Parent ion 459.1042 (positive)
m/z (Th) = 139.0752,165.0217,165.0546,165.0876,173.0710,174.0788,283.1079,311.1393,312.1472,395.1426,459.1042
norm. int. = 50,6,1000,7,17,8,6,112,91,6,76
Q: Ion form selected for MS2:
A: [M+H]+
Q: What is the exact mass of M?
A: 458.0970
Q: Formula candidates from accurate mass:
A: C22H22N2O5S2 (-0.2 ppm), C15H24Cl2N4O8 (-0.4 ppm), C18H25ClF2O7S (-1.8 ppm), C30H16ClFN2 (-3.7 ppm), C15H11F5N10O2 (-3.8 ppm); 198 CHNOPSFCl formulas within 5 ppm
Q: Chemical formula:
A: C22H22N2O5S2
Q: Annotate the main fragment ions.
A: 312.1472 C18H20N2O3+, 311.1393 C18H19N2O3+, 165.0546 C9H9O3+, 139.0752 C8H11O2+
Q: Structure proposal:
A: COc1ccc(C(=O)Nc2ccc3c(c2)N(S(=O)(=O)c2cccs2)CCC3)c(OC)c1
Q: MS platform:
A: Orbitrap ID-X
Q: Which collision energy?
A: 30% (normalized)
